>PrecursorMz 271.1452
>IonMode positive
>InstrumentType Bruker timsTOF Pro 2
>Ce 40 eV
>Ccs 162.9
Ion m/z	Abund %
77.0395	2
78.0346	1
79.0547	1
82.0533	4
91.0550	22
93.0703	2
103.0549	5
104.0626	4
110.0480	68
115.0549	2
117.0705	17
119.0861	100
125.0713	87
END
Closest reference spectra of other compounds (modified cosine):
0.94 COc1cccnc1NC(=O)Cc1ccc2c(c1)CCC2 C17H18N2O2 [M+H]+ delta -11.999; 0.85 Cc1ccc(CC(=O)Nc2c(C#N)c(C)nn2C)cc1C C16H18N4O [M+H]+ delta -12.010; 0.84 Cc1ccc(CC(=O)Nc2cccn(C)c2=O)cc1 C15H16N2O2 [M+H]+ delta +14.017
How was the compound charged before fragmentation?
[M+H]+
Best-fit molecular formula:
C16H18N2O2
Q: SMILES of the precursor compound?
COc1cccnc1NC(=O)C(C)c1cccc(C)c1
